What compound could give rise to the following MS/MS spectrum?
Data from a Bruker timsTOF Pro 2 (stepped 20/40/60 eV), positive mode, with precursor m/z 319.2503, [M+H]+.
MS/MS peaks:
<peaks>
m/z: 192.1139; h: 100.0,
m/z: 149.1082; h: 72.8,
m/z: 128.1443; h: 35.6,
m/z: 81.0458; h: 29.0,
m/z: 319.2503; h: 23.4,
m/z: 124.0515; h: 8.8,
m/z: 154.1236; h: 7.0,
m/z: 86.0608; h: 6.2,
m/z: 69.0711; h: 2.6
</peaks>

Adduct [M+H]+ -> M = 319.2503 - 1.0073 = 318.2430 Da
At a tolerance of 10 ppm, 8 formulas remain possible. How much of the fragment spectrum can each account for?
C15H31FN4O2 -0.3 ppm, 31%
C16H35N2O2P -1.9 ppm, 20%
C18H30N4O +3.3 ppm, 100%
C11H27FN10 +8.2 ppm, 64%
Only C18H30N4O explains m/z 124.0515, assigning it to C5H6N3O+; C11H27FN10 does not.
Given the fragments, C18H30N4O is the most plausible formula (+3.3 ppm; RDBE 6).
Major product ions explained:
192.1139 C10H14N3O+, loss of C8H17N
154.1236 C9H16NO+, loss of C9H15N3
149.1082 C9H13N2+, loss of C9H18N2O
128.1443 C8H18N+, loss of C10H13N3O
124.0515 C5H6N3O+, loss of C13H25N
86.0608 C4H8NO+, loss of C14H23N3
81.0458 C4H5N2+, loss of C14H26N2O
Annotation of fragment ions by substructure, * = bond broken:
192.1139 *C(=O)NCc1ccn(C2CCCC2)n1
154.1236 *C(=O)N(CC1CCC1)C(C)C
149.1082 *Cc1ccn(C2CCCC2)n1
128.1443 *N(CC1CCC1)C(C)C
Structure: CC(C)N(CC1CCC1)C(=O)NCc1ccn(C2CCCC2)n1 (C18H30N4O).
